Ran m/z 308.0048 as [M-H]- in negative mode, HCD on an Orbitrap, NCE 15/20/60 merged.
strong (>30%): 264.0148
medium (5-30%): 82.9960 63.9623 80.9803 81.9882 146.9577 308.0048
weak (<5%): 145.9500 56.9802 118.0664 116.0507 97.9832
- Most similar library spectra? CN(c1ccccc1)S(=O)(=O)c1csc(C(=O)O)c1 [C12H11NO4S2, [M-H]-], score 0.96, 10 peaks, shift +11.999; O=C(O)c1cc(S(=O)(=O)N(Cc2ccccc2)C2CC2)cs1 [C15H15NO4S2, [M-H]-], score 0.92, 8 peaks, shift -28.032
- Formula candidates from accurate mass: C6H14ClFN3O4PS (+1.8 ppm), C13H11NO4S2 (-2.8 ppm), C11H11ClF2NO3P (-4.0 ppm), C12H11Cl2F2NO2 (-4.6 ppm), C10H13Cl2N3O2S (+4.9 ppm); 31 CHNOPSFCl formulas within 5 ppm
- Suggest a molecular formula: C13H11NO4S2
- Precursor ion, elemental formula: C13H10NO4S2-
- Fragment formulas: 264.0148 C12H10NO2S2-, 82.9960 C4H3S-, 63.9623 O2S-
- Which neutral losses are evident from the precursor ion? CO2 (carbon dioxide) to 264.0148
- What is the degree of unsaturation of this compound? 9
- SMILES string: O=C(O)c1cc(S(=O)(=O)N2CCc3ccccc32)cs1
